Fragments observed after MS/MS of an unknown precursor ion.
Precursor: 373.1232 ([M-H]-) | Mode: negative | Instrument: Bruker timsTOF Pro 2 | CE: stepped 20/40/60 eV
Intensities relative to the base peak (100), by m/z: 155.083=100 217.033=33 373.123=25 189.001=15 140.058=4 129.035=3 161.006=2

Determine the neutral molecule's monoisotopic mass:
374.1300
Formula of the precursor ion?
C19H21N2O4S-
Which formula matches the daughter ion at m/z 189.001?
C10H5O2S-
Anyone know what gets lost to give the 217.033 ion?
C7H12N2O2
From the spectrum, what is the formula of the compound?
C19H22N2O4S
Annotated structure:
O=C(NCCC)C(C)NC(=O)c1ccc(-c2ccc3c(c2)OCCO3)s1
